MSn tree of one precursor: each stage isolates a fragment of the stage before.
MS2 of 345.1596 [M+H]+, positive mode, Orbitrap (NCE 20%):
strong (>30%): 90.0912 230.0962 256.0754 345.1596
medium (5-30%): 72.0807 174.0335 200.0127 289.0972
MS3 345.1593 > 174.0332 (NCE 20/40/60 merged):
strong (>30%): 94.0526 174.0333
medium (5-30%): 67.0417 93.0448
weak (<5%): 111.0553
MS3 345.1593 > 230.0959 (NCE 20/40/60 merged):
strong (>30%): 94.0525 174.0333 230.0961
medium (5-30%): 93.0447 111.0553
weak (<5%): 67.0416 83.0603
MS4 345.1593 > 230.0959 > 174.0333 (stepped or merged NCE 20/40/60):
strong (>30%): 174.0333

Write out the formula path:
C14H25N4O4S+ -(C9H17NO2)-> C5H8N3O2S+
C14H25N4O4S+ -(C5H9NO2)-> C9H16N3O2S+ -(C4H8)-> C5H8N3O2S+
1. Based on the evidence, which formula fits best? C14H24N4O4S
2. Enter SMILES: CCC(CO)NC(=O)Nc1ccc(S(=O)(=O)NC(C)(C)C)cn1
3. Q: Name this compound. 1-[5-(tert-butylsulfamoyl)pyridin-2-yl]-3-[(2R)-1-hydroxybutan-2-yl]urea
